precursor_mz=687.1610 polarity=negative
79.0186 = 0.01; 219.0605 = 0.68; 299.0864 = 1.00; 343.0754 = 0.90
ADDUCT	[2M-H]-
FORMULA	C17H16N2O4S
GROUPS	carboxylic acid; furan; thiophene; pyrimidine
SMILES	CC1CCc2c(sc3ncn(Cc4cc(C(=O)O)co4)c(=O)c23)C1
INSTRUMENT	Bruker timsTOF Pro 2
COLLISION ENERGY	stepped 20/40/60 eV
CCS	238.8
